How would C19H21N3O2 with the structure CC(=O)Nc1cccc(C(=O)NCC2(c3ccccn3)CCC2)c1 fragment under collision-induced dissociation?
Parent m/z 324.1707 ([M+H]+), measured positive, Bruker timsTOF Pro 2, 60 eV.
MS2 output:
<msms>
<ion productMz="65.040" abundance="14" assignment="C5H5+"/>
<ion productMz="79.055" abundance="13" assignment="C6H7+"/>
<ion productMz="92.050" abundance="100" assignment="C6H6N+"/>
<ion productMz="93.034" abundance="22" assignment="C6H5O+"/>
<ion productMz="106.066" abundance="18" assignment="C7H8N+"/>
<ion productMz="117.058" abundance="38" assignment="C8H7N+"/>
<ion productMz="118.065" abundance="21" assignment="C8H8N+"/>
<ion productMz="130.066" abundance="22" assignment="C9H8N+"/>
<ion productMz="131.073" abundance="14" assignment="C9H9N+"/>
<ion productMz="134.061" abundance="77" assignment="C8H8NO+"/>
<ion productMz="144.081" abundance="11" assignment="C10H10N+"/>
<ion productMz="162.056" abundance="23" assignment="C9H8NO2+"/>
</msms>
